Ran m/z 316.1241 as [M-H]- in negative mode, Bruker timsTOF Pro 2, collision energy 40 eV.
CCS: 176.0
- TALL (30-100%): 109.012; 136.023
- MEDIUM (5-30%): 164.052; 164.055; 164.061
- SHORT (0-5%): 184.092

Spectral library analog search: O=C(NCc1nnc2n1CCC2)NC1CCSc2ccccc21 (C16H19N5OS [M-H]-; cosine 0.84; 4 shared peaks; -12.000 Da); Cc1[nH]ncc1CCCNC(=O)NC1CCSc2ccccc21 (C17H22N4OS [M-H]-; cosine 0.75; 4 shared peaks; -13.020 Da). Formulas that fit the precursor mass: C7H21ClFN9S (+0.2 ppm), C15H19N5OS (+1.1 ppm), C12H17F2N5O3 (+4.5 ppm), C9H22Cl2FN7 (+5.0 ppm); 40 CHNOPSFCl formulas within 10 ppm. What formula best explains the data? C15H19N5OS. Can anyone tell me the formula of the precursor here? C15H18N5OS-. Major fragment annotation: 164.055 C9H10NS-, 136.023 C7H6NS-, 109.012 C6H5S-. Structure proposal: CC(NC(=O)NC1CCSc2ccccc21)c1nncn1C. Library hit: 1-(3,4-dihydro-2H-1-benzothiopyran-4-yl)-3-[1-(4-methyl-4H-1,2,4-triazol-3-yl)ethyl]urea.
